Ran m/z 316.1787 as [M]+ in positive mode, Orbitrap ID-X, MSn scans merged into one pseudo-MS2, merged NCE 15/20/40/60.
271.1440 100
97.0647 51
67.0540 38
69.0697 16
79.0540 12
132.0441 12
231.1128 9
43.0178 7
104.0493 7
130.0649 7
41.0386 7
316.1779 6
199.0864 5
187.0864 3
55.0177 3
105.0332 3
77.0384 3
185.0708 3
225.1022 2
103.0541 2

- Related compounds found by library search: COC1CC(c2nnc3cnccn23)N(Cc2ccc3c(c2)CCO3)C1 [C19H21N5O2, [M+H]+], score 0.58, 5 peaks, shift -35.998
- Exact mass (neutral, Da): 316.1787
- What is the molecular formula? C18H24N2O3
- What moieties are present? methoxy, aniline nitrogen, benzene ring
- SMILES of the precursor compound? COCC(Nc1ccc2nc(C3CC3)oc2c1)C1CCOCC1
